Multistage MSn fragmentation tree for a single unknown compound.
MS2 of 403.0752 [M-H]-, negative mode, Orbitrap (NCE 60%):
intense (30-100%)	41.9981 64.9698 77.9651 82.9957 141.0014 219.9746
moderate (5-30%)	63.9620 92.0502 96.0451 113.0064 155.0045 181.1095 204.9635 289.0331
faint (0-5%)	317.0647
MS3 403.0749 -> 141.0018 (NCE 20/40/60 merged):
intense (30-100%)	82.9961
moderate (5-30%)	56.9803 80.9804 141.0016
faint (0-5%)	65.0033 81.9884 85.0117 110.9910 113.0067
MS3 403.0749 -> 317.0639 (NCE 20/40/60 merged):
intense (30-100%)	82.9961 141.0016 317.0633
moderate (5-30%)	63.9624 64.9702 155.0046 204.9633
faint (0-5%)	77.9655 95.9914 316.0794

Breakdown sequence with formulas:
C14H19N4O6S2- -(C8H14N4O4S)-> C6H5O2S-
C14H19N4O6S2- -(C2H2N2O2)-> C12H17N2O4S2-
Question: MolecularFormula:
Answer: C14H20N4O6S2
Question: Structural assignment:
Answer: COC(=O)c1csc(S(=O)(=O)N2CCN(C(C)C(=O)NC(N)=O)CC2)c1
